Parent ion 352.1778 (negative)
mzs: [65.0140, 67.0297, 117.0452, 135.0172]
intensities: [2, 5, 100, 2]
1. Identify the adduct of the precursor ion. [M-H]-
2. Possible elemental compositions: C19H23N5O2 (-0.3 ppm), C10H25FN9O2P (-0.6 ppm), C17H28N3O3P (-5.0 ppm); 17 CHNOPSFCl formulas within 5 ppm
3. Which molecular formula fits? C19H23N5O2
4. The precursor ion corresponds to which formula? C19H22N5O2-
5. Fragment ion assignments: 117.0452 C7H5N2-, 67.0297 C3H3N2-
6. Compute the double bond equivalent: 11
7. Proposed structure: c12ncccc1ccn2CCC(=O)NC1CC(Cn2cccn2)CC1O
8. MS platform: Orbitrap ID-X
9. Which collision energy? NCE 60
